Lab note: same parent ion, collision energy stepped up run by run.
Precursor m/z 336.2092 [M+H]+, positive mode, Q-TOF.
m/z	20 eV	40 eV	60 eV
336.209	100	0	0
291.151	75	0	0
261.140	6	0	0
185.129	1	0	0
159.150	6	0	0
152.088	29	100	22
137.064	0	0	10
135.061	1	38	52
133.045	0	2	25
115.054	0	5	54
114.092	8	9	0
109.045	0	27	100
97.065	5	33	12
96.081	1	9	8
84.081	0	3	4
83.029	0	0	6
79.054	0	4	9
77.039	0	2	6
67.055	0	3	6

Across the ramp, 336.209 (C18H27FN3O2+) is the base peak at the low end and 109.045 (C7H6F+) at the high end.
1. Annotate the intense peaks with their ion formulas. 291.151 C16H20FN2O2+; 152.088 C9H11FN+; 135.061 C9H8F+; 133.045 C9H6F+; 115.054 C9H7+; 109.045 C7H6F+; 97.065 C6H9O+
2. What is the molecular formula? C18H26FN3O2
3. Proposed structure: CN(C)C1(CNC(=O)NC2CC2c2cccc(F)c2)CCOCC1
